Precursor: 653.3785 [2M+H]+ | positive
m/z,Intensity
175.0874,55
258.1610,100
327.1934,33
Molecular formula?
C17H22N6O
Assign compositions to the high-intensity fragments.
327.1934 C17H23N6O+; 258.1610 C15H20N3O+; 175.0874 C10H11N2O+
Which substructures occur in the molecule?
amide; pyridine; pyrrolidine
In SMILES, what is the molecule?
O=C(c1ccc(NCC2CC2)nc1)N1CCCC1Cn1ccnn1
Which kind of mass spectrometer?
Bruker timsTOF Pro 2
CE:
40 eV
Collision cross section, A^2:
247.6
